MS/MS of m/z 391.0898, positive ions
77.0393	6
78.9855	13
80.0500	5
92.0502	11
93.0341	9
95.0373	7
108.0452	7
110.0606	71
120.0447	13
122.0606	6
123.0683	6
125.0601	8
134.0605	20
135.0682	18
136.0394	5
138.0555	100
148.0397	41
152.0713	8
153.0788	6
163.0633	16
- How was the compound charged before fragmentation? [M+H]+
- What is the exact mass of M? 390.0809
- Formula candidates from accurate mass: C11H16Cl2N10O2 (-2.4 ppm), C14H16F2N4O5S (+4.0 ppm), C17H18F4N2S2 (-5.7 ppm), C14H20ClN4O5P (-8.9 ppm), C14H13F3N4O6 (+9.8 ppm); 200 CHNOPSFCl formulas within 10 ppm
- So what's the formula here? C14H16F2N4O5S
- Can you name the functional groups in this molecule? amide, sulfone, methoxy, benzene ring
- Write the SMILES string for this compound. FC(F)c1nn(CC(=O)Nc2ccc(OC)c(OC)c2)nc1S(C)(=O)=O
- What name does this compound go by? 2-[4-(difluoromethyl)-5-methanesulfonyl-2H-1,2,3-triazol-2-yl]-N-(3,4-dimethoxyphenyl)acetamide
- Which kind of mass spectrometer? Bruker timsTOF Pro 2
- CE: 60 eV
